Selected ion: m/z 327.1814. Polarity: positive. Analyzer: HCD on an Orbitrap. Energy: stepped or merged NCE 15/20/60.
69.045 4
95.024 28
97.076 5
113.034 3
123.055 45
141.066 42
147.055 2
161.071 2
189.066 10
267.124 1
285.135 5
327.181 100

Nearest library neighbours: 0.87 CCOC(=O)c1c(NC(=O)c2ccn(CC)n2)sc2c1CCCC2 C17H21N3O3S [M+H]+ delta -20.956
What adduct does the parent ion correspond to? [M+H]+
Molecular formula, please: C18H22N4O2
Proper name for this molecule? 1-ETHYL-N-(2-OXO-1-PROPYL-1,2,3,4-TETRAHYDROQUINOLIN-6-YL)-1H-PYRAZOLE-3-CARBOXAMIDE
Please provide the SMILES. CCCN1C(=O)CCc2cc(NC(=O)c3ccn(CC)n3)ccc21
